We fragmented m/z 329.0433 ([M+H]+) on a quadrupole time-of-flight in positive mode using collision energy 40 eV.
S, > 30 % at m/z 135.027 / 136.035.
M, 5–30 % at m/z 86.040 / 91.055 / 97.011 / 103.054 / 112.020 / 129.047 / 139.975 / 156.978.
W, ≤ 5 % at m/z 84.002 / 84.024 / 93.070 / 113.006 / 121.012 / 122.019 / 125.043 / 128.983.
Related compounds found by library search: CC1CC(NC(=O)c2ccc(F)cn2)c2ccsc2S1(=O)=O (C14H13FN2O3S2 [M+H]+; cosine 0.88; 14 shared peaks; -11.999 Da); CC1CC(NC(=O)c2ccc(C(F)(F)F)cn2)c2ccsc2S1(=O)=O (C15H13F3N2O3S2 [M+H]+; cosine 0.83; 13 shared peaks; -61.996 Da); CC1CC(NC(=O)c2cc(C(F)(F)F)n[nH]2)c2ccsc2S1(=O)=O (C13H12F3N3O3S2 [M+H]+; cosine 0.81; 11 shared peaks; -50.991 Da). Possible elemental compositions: C12H13Cl2F3N2O (+1.0 ppm), C13H10F6OS (+1.1 ppm), C13H13FN2O3S2 (+2.6 ppm); 113 CHNOPSFCl formulas within 10 ppm. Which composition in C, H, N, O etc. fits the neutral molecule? C13H13FN2O3S2. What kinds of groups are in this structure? amide, sulfone, thiophene, aryl fluoride. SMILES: CC1CC(NC(=O)c2cc(F)c[nH]2)c2ccsc2S1(=O)=O.
